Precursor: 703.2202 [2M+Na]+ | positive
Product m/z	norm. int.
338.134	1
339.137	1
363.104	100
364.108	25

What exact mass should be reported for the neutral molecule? 340.1147
Which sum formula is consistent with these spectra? C15H15F3N4O2
Fragment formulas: 363.104 C15H15F3N4NaO2+
Instrument: Bruker timsTOF Pro 2
Which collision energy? 20 eV
CCS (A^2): 252.1
